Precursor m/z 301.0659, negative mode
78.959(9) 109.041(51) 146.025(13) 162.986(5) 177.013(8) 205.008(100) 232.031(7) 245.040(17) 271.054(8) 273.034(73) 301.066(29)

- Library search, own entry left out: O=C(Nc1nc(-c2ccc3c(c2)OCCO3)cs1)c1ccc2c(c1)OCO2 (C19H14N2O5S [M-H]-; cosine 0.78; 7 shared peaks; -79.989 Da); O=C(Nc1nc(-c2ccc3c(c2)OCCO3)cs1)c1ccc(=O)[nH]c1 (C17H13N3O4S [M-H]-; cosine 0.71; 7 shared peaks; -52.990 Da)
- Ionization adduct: [M-H]-
- From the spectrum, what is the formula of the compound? C15H14N2O3S
- Main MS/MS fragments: 273.034 C13H9N2O3S-, 271.054 C14H11N2O2S-, 245.040 C12H9N2O2S-, 232.031 C11H8N2O2S-, 205.008 C9H5N2O2S-, 177.013 C8H5N2OS-
- Rings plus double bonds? 10
- SMILES: C1COc2cc(-c3csc(NC(=O)C4CC4)n3)ccc2O1
- Instrument: Orbitrap ID-X
- Energy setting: 45% (normalized)
